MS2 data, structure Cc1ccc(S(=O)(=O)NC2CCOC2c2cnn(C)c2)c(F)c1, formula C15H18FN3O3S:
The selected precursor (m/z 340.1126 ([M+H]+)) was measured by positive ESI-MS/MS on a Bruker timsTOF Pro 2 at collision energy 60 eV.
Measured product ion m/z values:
• 83.030 : 36%
• 95.061 : 37%
• 107.060 : 17%
• 109.045 : 100%
• 109.076 : 16%
• 111.056 : 28%
• 125.040 : 20%
• 136.088 : 24%
